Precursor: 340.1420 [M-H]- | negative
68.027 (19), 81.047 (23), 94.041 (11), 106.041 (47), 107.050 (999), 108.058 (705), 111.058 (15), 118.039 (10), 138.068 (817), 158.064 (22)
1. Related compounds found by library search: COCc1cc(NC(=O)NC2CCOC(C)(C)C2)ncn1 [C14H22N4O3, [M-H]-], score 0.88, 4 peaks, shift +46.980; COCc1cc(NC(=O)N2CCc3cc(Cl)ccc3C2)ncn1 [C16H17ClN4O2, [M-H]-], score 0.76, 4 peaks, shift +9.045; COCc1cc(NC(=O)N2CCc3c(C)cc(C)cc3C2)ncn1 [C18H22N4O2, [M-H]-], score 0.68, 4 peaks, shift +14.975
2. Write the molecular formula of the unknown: C17H19N5O3
3. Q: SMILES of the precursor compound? COCc1cc(NC(=O)N2CCc3c(cccc3C(N)=O)C2)ncn1
4. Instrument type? Bruker timsTOF Pro 2
5. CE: 60 eV
6. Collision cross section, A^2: 186.4
